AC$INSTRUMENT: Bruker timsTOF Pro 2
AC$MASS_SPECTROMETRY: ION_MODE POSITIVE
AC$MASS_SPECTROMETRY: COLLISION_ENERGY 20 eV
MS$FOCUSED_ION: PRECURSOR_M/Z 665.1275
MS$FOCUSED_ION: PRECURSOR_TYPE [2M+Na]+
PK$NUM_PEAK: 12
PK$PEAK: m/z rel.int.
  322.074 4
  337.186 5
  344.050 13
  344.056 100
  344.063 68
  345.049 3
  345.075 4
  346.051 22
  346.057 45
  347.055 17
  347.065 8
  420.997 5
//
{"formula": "C15H16ClN3OS", "precursor_ion": "C30H32Cl2N6NaO2S2+"}
